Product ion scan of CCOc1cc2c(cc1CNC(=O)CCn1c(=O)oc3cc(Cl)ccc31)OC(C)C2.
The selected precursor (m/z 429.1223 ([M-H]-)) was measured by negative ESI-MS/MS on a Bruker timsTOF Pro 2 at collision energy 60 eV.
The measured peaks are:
big peaks: [167.9855 [C7H3ClNO2-]]
mid-size peaks: [132.0083 [C7H2NO2-], 196.0165 [C9H7ClNO2-]]
small peaks: [142.0058 [C6H5ClNO-], 161.0588 [C10H9O2-], 178.0087]
Collision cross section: 208.3
